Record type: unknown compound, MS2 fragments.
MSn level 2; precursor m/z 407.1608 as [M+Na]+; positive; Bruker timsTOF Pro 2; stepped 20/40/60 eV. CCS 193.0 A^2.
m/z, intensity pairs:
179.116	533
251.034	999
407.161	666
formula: C19H21FN6O2
smiles: CN1CCOC2CCN(C(=O)Nc3ccn(-c4cccc(F)c4C#N)n3)CC21
